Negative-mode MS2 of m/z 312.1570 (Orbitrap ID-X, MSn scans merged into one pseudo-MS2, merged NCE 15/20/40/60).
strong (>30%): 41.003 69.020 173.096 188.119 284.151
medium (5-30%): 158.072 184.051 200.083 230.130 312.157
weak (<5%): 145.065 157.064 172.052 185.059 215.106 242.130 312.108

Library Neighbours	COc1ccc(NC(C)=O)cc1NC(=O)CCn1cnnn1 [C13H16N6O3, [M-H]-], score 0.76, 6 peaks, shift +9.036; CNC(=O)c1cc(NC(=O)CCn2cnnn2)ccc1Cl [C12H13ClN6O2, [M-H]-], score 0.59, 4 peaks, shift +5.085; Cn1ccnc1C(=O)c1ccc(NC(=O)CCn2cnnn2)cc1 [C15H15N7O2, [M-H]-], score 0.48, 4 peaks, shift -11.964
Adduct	[M-H]-
Candidate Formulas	C15H27N3S2 (-1.2 ppm), C11H24FN3O6 (-2.0 ppm), C12H25F2N3O2S (+2.3 ppm), C15H19N7O (-2.7 ppm), C13H28ClNO5 (-4.2 ppm); 15 CHNOPSFCl formulas within 5 ppm
Formula	C15H19N7O
Fragments	230.130 C13H16N3O-, 200.083 C11H10N3O-, 188.119 C11H14N3-, 184.051 C10H6N3O-, 173.096 C10H11N3-, 158.072 C9H8N3-, 69.020 CHN4-, 41.003 C2HO-
Smiles	CC(C)c1nc2cc(NC(=O)CCn3cnnn3)ccc2n1C
